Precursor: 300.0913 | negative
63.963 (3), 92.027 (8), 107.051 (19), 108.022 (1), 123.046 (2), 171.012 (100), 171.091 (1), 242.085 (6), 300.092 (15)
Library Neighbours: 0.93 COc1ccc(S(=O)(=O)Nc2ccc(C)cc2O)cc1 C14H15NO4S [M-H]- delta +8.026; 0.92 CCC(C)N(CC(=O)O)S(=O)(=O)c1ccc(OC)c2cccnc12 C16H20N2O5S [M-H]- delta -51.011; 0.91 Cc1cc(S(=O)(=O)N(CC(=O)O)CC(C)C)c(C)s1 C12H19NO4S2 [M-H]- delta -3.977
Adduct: [M-H]-
Formula: C13H19NO5S
Fragments: 242.085 C11H16NO3S-, 171.012 C7H7O3S-, 107.051 C7H7O-, 92.027 C6H4O-, 63.963 O2S-
Name: 2-[N-(2-methylpropyl)-3-methoxybenzenesulfonamido]acetic acid
Smiles: COc1cccc(S(=O)(=O)N(CC(=O)O)CC(C)C)c1
Instrument: Bruker timsTOF Pro 2
Collision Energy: stepped 20/40/60 eV
Ccs: 166.8
